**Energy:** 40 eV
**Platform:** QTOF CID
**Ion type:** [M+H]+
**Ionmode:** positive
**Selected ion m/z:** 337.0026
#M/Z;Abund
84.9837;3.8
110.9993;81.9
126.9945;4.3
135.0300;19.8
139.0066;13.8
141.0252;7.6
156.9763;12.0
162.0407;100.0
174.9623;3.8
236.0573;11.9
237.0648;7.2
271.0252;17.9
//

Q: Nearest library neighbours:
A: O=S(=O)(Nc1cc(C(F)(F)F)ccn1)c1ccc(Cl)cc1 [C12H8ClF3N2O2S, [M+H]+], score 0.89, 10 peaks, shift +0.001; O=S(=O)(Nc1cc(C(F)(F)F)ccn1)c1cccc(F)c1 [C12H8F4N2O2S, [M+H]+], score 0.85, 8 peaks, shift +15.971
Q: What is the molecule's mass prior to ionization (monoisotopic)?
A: 335.9947
Q: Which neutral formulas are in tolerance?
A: C12H8ClF3N2O2S (+1.8 ppm), C16H5F4O2P (-3.0 ppm), C14H8O8S (+4.0 ppm); 114 CHNOPSFCl formulas within 10 ppm
Q: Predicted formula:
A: C12H8ClF3N2O2S
Q: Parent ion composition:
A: C12H9ClF3N2O2S+
Q: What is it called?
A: 2-chloro-N-[4-(trifluoromethyl)pyridin-2-yl]benzene-1-sulfonamide
Q: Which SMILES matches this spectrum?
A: c1(NS(=O)(=O)c2ccccc2Cl)cc(C(F)(F)F)ccn1
